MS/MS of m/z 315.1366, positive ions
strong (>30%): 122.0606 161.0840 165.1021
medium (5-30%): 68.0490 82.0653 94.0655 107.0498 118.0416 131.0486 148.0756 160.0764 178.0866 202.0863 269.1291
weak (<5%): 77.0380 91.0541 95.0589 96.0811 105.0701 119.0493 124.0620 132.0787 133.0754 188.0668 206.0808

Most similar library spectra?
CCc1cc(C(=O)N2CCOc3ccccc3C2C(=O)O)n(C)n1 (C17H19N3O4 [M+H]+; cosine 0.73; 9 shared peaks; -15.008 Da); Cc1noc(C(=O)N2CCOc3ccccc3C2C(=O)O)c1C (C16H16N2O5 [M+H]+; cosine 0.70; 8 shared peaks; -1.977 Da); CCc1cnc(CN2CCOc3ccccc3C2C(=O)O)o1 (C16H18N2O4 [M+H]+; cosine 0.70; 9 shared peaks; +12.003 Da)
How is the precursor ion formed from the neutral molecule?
[M+H]+
Assigned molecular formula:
C17H18N2O4
What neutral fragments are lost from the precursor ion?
CH2O2 (formic acid (or H2O + CO)) to 269.1291
Structure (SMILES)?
O=C(O)C1c2ccccc2OCCN1Cc1cc(C2CC2)no1
What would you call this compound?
4-[(3-cyclopropyl-1,2-oxazol-5-yl)methyl]-2,3,4,5-tetrahydro-1,4-benzoxazepine-5-carboxylic acid
Instrument:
Bruker timsTOF Pro 2
Energy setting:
40 eV
CCS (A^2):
172.7
